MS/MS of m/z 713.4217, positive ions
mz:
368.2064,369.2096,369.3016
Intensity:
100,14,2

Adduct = [2M+Na]+
Formula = C18H27N5O2
Precursor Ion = C36H54N10NaO4+
Fragments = 368.2064 C18H27N5NaO2+
Rdbe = 8
Instrument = Bruker timsTOF Pro 2
Collision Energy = 20 eV
Ccs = 264.8
